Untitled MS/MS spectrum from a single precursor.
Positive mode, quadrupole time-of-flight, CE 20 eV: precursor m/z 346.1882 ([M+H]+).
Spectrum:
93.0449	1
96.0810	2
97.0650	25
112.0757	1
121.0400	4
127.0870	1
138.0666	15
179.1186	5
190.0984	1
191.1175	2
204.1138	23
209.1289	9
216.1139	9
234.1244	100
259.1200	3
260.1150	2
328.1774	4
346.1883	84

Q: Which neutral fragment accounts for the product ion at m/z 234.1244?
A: C5H8N2O
Q: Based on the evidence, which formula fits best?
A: C17H23N5O3
Q: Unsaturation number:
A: 9
Q: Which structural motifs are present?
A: amide
Q: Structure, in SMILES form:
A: c1(C)cnc(C(=O)NC(c2nc(C(C)C)no2)C2CCOCC2)cn1
